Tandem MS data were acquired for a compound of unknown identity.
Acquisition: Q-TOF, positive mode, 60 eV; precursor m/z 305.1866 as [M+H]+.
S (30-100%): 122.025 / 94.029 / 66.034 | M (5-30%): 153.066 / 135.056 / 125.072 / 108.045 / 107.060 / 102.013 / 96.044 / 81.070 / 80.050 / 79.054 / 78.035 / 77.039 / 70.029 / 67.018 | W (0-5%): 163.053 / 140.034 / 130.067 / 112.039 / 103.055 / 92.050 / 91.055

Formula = C17H24N2O3
Groups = amide; pyridine
Smiles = CN(CC1CCCCO1)C(=O)c1ccnc(OC2CCC2)c1
Name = 2-cyclobutoxy-N-methyl-N-[(oxan-2-yl)methyl]pyridine-4-carboxamide
